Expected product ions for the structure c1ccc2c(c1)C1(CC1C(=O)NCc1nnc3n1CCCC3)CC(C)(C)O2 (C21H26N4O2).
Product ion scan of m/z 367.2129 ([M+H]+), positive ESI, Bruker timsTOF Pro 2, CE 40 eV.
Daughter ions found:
m/z: 124.088; 131.050; 136.088; 145.066; 153.114; 159.045; 173.060; 179.087; 187.113; 197.097; 215.107
Abundance: 20; 13; 66; 3; 100; 14; 7; 7; 5; 6; 6
CCS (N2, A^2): 194.5
